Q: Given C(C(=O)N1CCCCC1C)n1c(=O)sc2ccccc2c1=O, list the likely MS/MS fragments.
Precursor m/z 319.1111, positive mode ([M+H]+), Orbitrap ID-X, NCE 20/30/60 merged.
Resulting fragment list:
+++ (>30%): 164.0164 [C8H6NOS+] / 100.1119 [C6H14N+] | ++ (5-30%): 220.0063 [C10H6NO3S+] / 192.0112 [C9H6NO2S+] / 180.0113 [C8H6NO2S+] / 137.0055 / 135.9977 | + (<5%): 319.1111 [C16H19N2O3S+] / 210.0219 / 180.9842 / 162.9736
